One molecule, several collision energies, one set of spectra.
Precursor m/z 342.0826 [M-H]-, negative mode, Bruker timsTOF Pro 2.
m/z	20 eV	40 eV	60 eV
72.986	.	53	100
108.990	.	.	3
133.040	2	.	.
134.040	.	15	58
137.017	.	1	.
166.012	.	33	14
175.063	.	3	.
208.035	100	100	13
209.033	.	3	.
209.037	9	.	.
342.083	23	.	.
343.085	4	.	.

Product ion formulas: 208.035 C9H7FN3S-
Formula: C16H14FN5OS
What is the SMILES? n1nc(NC(=O)NCc2ccccn2)sc1Cc1cccc(F)c1
Name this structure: 3-{5-[(3-fluorophenyl)methyl]-1,3,4-thiadiazol-2-yl}-1-[(pyridin-2-yl)methyl]urea
